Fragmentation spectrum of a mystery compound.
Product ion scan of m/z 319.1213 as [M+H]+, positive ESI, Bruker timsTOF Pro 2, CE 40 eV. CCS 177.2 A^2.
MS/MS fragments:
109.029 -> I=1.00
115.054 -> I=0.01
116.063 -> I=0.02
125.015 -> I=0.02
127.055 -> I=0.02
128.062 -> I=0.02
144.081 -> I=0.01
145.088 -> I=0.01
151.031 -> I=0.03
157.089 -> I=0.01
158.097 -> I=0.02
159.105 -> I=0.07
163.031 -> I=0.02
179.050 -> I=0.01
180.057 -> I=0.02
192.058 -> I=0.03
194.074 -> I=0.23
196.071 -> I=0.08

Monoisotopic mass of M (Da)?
318.1135
Give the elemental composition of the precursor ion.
C17H20ClN2O2+
Determine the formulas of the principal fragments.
194.074 C11H13ClN+; 159.105 C11H13N+; 109.029 C6H5O2+
Looking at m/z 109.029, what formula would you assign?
C6H5O2+
Product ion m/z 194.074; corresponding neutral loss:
C6H7NO2
What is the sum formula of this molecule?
C17H19ClN2O2
How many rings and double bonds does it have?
9
Functional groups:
amide, tertiary amine, benzene ring, pyrrolidine, furan, aryl chloride
Inferred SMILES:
Cc1occc1C(=O)NC1CCN(C)C1c1ccc(Cl)cc1
